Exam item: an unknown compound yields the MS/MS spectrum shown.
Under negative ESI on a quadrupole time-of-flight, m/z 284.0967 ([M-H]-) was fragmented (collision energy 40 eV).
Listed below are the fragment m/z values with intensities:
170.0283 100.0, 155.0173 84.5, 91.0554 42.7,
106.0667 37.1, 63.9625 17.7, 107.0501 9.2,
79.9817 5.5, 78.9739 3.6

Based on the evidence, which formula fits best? C13H19NO4S. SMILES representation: Cc1ccc(S(=O)(=O)NC(CC(C)C)C(=O)O)cc1.
